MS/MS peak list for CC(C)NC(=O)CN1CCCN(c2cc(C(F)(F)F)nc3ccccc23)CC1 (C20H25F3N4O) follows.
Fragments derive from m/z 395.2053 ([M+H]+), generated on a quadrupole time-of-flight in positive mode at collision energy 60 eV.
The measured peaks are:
72.0810 19 C4H10N+
178.0465 28 C10H6F2N+
196.0370 13 C10H5F3N+
198.0528 23 C10H7F3N+
205.0575 54 C11H7F2N2+
211.0605 34
219.0732 36 C12H9F2N2+
223.0503 26 C11H6F3N2+
224.0581 17
225.0638 100 C11H8F3N2+
237.0646 12 C12H8F3N2+
239.0793 34 C12H10F3N2+
245.0882 10 C14H11F2N2+
251.0788 21 C13H10F3N2+
253.0954 18 C13H12F3N2+
265.0944 23 C14H12F3N2+
